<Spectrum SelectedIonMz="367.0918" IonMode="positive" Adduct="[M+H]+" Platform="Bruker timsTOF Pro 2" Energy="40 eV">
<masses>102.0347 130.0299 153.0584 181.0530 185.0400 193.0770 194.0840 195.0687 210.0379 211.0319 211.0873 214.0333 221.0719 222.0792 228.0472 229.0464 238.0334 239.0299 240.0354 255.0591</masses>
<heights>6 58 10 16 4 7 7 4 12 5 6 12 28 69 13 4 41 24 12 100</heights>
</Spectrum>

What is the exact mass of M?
366.0838
Deduce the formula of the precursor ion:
C20H16FN2O2S+
List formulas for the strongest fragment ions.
255.0591 C14H11N2OS+; 240.0354 C13H8N2OS+; 211.0319 C12H7N2S+
m/z 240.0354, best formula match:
C13H8N2OS+
Neutral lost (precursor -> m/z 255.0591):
C6H5FO
Which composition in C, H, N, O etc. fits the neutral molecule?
C20H15FN2O2S
double_bond_equivalents:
14
Functional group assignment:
benzene ring, thiophene, aryl fluoride
Annotation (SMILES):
c1cccc2c(=O)n(CCOc3ccccc3F)nc(-c3cccs3)c12
